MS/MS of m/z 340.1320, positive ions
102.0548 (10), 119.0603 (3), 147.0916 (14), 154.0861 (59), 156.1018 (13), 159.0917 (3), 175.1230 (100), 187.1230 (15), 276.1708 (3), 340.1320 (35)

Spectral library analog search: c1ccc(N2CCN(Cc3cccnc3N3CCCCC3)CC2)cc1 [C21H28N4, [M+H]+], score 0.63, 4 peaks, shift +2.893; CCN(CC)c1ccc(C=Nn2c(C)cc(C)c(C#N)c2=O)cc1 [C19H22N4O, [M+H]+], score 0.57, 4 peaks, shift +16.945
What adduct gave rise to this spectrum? [M+H]+
Proposed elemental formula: C15H21N3O4S
Anyone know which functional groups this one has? ester, methoxy, tertiary amine, aniline nitrogen, sulfonamide, benzene ring, piperidine
Predicted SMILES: COC(=O)CN1CCC(N2c3ccccc3N(C)S2(=O)=O)CC1
Which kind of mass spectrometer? Orbitrap ID-X
Collision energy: NCE 20%
